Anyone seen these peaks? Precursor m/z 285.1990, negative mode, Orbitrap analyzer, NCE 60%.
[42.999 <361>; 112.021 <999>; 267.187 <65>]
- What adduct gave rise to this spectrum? [M-H]-
- Formula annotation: C13H27BN2O4
- Give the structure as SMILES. NC(CCCCB(O)O)(CCN1CCCCC1)C(=O)O
- Library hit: Arginase inhibitor 1
